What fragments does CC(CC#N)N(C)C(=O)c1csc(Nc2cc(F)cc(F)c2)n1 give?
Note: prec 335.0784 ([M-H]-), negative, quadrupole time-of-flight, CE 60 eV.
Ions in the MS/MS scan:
strong (>30%): 153.0272
medium (5-30%): 113.0145 128.0318 129.9761 149.9824 169.9880 177.0264
weak (<5%): 133.0212
